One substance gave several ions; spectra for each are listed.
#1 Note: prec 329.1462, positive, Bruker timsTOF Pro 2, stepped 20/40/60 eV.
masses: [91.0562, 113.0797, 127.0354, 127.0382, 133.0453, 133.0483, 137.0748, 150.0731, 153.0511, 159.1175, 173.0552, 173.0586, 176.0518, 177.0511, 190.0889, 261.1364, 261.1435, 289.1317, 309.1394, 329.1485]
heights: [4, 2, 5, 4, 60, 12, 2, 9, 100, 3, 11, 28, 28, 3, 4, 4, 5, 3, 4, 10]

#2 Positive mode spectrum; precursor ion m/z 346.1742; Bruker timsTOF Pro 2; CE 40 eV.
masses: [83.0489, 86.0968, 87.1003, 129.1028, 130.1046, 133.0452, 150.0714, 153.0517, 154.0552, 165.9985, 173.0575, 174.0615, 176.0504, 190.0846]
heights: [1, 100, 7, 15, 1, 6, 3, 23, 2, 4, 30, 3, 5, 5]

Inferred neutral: 345.1655 from 329.1462 as [M+H-NH3]+; 345.1669 from 346.1742 as [M+H]+
Q: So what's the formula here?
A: C16H22F3N3O2
Q: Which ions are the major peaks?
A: from the [M+H-NH3]+ precursor, 309.1394 C16H19F2N2O2+; 153.0511 C9H7F2+; 133.0453 C9H6F+; 127.0354 C7H5F2+
Q: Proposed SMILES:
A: CC(C)CC(NC(N)=O)C(=O)NCCc1ccc(C(F)(F)F)cc1
